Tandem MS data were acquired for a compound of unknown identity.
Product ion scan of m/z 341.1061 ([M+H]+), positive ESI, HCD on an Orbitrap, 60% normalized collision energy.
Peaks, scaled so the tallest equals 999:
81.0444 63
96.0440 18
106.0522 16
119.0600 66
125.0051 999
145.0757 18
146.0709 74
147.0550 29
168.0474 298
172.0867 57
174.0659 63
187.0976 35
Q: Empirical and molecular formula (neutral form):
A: C17H16N4O2S
Q: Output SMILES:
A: Cc1csc(C(=O)NCCn2ccn3nc(-c4ccco4)cc23)c1
